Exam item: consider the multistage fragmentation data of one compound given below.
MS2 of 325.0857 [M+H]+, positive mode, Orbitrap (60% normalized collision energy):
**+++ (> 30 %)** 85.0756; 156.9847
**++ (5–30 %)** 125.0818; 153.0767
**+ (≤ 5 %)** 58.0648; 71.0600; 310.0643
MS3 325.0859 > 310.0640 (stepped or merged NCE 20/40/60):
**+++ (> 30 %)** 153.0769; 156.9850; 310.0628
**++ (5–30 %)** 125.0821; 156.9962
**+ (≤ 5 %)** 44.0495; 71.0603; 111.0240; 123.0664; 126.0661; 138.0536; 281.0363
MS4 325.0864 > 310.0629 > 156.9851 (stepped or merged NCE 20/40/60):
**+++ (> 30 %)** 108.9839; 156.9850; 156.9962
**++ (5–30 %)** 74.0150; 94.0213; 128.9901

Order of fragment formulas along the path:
C14H15ClFN4O2+ -(CH3)-> C13H12ClFN4O2+ -(C6H9N4O)-> C7H3ClFO+
{"formula": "C14H14ClFN4O2", "smiles": "COc1ncc(NC(=O)c2ccc(F)cc2Cl)c(N(C)C)n1"}
